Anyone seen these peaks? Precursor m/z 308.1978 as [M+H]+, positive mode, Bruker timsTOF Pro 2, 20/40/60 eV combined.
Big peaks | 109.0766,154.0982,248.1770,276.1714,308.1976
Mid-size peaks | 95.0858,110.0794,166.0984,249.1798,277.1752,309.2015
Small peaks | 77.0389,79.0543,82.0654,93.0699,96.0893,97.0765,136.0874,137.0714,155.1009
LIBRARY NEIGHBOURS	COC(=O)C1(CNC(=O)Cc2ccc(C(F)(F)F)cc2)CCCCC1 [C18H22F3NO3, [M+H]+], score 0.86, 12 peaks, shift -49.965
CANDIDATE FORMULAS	C15H30ClNO3 (-2.9 ppm), C16H25N3O3 (+3.0 ppm), C14H27F2N3S (+3.7 ppm), C16H25F4N (-5.8 ppm); 14 CHNOPSFCl formulas within 10 ppm
FORMULA	C16H25N3O3
SMILES	COC(=O)C1(CNC(=O)Cn2nc(C)cc2C)CCCCC1
NAME	methyl 1-{[2-(3,5-dimethyl-1H-pyrazol-1-yl)acetamido]methyl}cyclohexane-1-carboxylate
